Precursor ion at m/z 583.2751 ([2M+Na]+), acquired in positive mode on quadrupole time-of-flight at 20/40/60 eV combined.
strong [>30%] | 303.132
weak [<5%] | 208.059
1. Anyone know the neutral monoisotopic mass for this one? 280.1423
2. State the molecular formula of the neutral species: C14H20N2O4
3. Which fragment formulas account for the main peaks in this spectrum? 303.132 C14H20N2NaO4+
4. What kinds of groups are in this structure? carboxylic acid; amide
5. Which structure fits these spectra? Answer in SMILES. Cc1ccc(C(=O)NCC2(C(=O)O)CCOCC2)n1C
